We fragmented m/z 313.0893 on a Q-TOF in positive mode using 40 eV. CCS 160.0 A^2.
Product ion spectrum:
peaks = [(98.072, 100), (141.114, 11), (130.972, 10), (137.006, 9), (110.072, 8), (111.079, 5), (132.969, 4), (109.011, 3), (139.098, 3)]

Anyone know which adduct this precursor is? [M+H]+
What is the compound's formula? C13H17ClN4OS
Best-matching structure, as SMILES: Cc1nnc(CN(C)C(=O)CCc2ccc(Cl)s2)n1C
